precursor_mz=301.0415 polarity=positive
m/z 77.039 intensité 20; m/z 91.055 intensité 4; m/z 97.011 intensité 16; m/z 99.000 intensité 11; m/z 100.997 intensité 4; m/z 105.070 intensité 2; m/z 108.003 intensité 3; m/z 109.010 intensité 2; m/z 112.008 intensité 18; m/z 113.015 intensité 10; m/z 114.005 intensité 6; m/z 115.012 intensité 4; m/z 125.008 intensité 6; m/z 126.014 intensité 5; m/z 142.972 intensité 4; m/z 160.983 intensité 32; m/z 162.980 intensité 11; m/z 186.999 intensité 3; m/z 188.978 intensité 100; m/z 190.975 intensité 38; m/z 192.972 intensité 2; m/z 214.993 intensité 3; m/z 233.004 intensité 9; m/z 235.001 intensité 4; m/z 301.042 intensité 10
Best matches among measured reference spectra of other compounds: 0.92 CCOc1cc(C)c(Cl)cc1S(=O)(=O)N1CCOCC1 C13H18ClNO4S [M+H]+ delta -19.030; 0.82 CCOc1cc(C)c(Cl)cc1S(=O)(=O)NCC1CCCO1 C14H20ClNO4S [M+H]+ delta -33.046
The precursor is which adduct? [M+H]+
Formula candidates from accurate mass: C12H13ClN2O3S (+2.3 ppm), C11H2F2N8O (+7.5 ppm), C13H3F3N6 (-9.7 ppm); 70 CHNOPSFCl formulas within 10 ppm
Composition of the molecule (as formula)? C12H13ClN2O3S
What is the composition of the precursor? C12H14ClN2O3S+
Major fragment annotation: 233.004 C9H10ClO3S+, 188.978 C7H6ClO2S+, 160.983 C6H6ClOS+, 113.015 C6H6Cl+, 77.039 C6H5+
Diagnostic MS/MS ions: 77.039 = phenyl
Substructures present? benzene ring; imidazole; aryl chloride
Identify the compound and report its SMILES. CCOc1cc(C)c(Cl)cc1S(=O)(=O)n1ccnc1
Which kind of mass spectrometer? Bruker timsTOF Pro 2
Collision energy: 20/40/60 eV combined
CCS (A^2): 164.6
